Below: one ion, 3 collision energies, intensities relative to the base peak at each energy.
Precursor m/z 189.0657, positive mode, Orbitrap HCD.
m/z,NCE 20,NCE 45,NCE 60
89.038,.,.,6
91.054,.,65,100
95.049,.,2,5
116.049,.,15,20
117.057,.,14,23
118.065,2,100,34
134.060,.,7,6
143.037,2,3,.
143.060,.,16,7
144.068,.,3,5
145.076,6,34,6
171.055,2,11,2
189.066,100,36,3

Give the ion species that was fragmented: [M+H]+
Which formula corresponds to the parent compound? C10H8N2O2
Proposed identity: 4-(1H-Imidazol-4-yl)benzoic Acid
Putative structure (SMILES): c1cc(-c2cnc[nH]2)ccc1C(=O)O
